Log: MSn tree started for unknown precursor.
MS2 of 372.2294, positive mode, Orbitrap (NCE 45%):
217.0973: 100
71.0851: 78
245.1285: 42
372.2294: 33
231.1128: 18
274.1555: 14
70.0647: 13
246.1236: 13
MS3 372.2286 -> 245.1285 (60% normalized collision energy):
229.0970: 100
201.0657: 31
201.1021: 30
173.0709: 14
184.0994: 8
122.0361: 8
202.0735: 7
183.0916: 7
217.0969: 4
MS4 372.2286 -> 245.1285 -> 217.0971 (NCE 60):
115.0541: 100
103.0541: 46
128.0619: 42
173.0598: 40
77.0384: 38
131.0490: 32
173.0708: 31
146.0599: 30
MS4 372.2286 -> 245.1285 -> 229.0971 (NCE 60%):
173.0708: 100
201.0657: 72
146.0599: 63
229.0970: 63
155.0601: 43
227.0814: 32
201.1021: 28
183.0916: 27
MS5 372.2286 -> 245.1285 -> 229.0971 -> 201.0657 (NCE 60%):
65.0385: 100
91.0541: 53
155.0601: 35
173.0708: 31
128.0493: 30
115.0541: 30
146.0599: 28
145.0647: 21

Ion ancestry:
C21H30N3O3+ -(C7H13NO)-> C14H17N2O2+ -(C2H4)-> C12H13N2O2+
C21H30N3O3+ -(C7H13NO)-> C14H17N2O2+ -(CH4)-> C13H13N2O2+ -(C2H4)-> C11H9N2O2+
So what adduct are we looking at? [M+H]+
What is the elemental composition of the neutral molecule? C21H29N3O3
SMILES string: c1(-c2ccc(OC)c(OC)c2)cc2n(n1)CCCN(C(=O)C(CC)CC)C2
Give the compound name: 1-[2-(3,4-DIMETHOXYPHENYL)-4H,5H,6H,7H,8H-PYRAZOLO[1,5-A][1,4]DIAZEPIN-5-YL]-2-ETHYLBUTAN-1-ONE
